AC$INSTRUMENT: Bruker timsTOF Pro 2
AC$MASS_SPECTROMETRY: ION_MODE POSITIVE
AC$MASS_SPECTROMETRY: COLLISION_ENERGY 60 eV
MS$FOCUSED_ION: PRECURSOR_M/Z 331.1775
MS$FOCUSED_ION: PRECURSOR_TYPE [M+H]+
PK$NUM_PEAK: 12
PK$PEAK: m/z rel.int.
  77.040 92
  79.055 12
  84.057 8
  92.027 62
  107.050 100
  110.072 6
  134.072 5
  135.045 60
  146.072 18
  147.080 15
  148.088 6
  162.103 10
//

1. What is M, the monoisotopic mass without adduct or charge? 330.1692
2. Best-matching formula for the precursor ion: C17H23N4O3+
3. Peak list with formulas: 146.072 C8H8N3+; 135.045 C8H7O2+; 107.050 C7H7O+; 79.055 C6H7+; 77.040 C6H5+
4. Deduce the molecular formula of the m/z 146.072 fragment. C8H8N3+
5. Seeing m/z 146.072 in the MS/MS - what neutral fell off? C9H15NO3
6. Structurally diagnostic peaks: 135.045 = methylenedioxybenzyl or methoxybenzoyl; 77.040 = phenyl
7. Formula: C17H22N4O3
8. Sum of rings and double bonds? 9
9. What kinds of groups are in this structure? amide, alcohol, methoxy, benzene ring
10. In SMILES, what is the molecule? COc1cccc(C(=O)NCC2CC(c3nncn3C)CC2O)c1
